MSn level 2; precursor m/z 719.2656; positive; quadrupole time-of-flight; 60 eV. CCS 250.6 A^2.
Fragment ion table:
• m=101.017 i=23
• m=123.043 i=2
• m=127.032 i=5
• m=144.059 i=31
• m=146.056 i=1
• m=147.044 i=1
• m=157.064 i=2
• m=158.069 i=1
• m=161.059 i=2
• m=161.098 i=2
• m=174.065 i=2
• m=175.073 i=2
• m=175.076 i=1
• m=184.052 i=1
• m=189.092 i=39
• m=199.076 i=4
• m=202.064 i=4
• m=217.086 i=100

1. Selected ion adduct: [2M+H]+
2. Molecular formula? C18H21N3O3S
3. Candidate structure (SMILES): C(=O)(NC(C)c1nnc(C)s1)C1CC12CCOc1ccc(OC)cc12
